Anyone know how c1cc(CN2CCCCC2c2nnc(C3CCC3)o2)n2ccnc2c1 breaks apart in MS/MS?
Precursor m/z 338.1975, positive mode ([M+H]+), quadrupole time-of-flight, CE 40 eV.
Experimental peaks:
131.0611 999 "C8H7N2+",
214.1345 381 "C13H16N3+",
139.0871 224 "C7H11N2O+",
119.0609 177 "C7H7N2+",
220.1453 77 "C12H18N3O+",
310.1667 51 "C17H20N5O+",
212.1195 24 "C13H14N3+"
